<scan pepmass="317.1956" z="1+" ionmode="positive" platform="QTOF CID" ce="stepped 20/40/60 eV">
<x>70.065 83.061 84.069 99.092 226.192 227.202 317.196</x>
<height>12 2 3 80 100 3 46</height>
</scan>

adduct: [M+Na]+
formula: C15H26N4O2
smiles: CC(NC(=O)N1CCN(Cc2ccon2)CC1)C(C)(C)C
